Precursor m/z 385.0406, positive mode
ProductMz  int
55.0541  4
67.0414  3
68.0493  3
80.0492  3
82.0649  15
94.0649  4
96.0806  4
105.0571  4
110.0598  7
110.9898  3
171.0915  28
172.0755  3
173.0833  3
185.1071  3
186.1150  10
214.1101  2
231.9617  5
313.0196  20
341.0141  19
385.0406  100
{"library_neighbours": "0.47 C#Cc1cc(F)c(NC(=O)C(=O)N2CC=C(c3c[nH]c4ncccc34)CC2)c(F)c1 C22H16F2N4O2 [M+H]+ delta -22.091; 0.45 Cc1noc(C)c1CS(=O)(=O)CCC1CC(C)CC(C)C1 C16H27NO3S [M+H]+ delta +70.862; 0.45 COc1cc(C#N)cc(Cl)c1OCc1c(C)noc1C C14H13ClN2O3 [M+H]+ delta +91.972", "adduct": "[M+H]+", "formula": "C15H17IN2O2", "precursor_ion": "C15H18IN2O2+", "fragments": "341.0141 C13H14IN2O+, 313.0196 C12H14IN2+, 186.1150 C12H14N2+, 171.0915 C11H11N2+, 82.0649 C5H8N+", "smiles": "O=C1C(N2CCOCC2)=CCCN1c1ccc(I)cc1", "name": "1-(4-Iodophenyl)-3-morpholino-5,6-dihydropyridin-2(1H)-one", "instrument": "Orbitrap ID-X", "collision_energy": "stepped or merged NCE 20/45/60"}
